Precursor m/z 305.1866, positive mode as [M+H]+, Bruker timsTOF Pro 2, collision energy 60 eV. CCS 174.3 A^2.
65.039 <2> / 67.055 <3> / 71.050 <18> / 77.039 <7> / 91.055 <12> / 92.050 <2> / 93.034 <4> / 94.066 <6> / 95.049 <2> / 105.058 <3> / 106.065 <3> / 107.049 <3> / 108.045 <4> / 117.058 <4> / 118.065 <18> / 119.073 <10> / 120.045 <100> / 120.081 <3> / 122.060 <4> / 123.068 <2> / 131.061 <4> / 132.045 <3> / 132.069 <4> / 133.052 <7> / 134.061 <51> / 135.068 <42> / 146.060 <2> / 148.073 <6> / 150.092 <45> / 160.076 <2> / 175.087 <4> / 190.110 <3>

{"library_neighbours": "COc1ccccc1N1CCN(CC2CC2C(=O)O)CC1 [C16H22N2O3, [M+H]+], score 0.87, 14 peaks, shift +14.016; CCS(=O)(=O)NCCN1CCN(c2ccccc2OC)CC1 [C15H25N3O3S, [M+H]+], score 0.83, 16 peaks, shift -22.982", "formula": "C17H24N2O3", "fragments": "150.092 C9H12NO+, 135.068 C8H9NO+, 134.061 C8H8NO+, 120.045 C7H6NO+, 71.050 C4H7O+", "rdbe": "7", "smiles": "O=C(O)CC1(CN2CCN(c3ccccc3OC)CC2)CC1"}
